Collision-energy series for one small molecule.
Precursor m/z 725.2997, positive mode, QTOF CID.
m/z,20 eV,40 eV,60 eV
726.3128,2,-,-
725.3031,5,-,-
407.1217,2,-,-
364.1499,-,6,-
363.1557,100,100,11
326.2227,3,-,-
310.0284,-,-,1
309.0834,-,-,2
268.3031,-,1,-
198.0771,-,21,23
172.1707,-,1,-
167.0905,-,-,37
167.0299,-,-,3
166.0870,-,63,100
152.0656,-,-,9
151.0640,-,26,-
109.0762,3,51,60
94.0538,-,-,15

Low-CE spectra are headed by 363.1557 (C18H23N2O6+); high-CE spectra are headed by 166.0870 (C9H12NO2+).
1. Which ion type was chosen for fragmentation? [2M+H]+
2. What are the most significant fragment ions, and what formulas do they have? 363.1557 C18H23N2O6+, 198.0771 C9H12NO4+, 166.0870 C9H12NO2+, 109.0762 C6H9N2+, 94.0538 C5H6N2+
3. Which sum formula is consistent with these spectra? C18H22N2O6
4. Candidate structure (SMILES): COc1ccc(N2CC(C(=O)N3CCCC3C(=O)O)CC2=O)c(OC)c1
